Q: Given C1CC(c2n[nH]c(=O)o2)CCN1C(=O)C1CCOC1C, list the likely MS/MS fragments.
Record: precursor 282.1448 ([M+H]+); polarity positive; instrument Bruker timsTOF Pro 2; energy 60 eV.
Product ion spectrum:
m/z 70.066 intensité 19 / m/z 77.039 intensité 18 / m/z 80.050 intensité 62 / m/z 82.029 intensité 21 / m/z 82.053 intensité 19 /
m/z 82.065 intensité 67 / m/z 83.060 intensité 25 / m/z 84.081 intensité 52 / m/z 94.066 intensité 34 / m/z 95.050 intensité 21 /
m/z 97.041 intensité 17 / m/z 97.076 intensité 42 / m/z 109.076 intensité 27 / m/z 110.048 intensité 36 / m/z 110.060 intensité 22 /
m/z 112.077 intensité 51 / m/z 125.072 intensité 100 / m/z 152.083 intensité 15 / m/z 153.067 intensité 18 / m/z 170.094 intensité 28
